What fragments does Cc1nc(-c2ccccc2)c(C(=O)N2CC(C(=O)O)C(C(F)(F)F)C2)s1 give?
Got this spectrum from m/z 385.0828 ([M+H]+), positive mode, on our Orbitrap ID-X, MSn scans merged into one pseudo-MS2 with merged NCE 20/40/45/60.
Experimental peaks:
strong (>30%): 89.039 133.011 202.032
medium (5-30%): 63.023 138.053 161.006 174.037 385.082
